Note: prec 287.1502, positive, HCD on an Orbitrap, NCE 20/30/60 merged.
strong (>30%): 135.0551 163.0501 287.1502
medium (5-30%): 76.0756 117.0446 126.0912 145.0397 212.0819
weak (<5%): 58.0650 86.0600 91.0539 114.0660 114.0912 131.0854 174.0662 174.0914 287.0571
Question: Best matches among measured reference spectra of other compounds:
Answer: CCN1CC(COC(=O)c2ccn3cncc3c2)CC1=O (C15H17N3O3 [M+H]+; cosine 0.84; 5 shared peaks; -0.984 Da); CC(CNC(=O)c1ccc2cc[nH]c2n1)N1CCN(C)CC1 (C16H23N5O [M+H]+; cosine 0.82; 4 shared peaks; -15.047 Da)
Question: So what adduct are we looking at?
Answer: [M+H]+
Question: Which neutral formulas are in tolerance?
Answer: C15H18N4O2 (-0.2 ppm), C11H23FO7 (+0.5 ppm), C15H26OS2 (+1.5 ppm), C9H24Cl2N6 (-3.6 ppm); 12 CHNOPSFCl formulas within 5 ppm
Question: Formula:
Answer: C15H18N4O2
Question: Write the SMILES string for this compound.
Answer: C1C2OCCN(C)C2CN1C(=O)c1ccc2cc[nH]c2n1
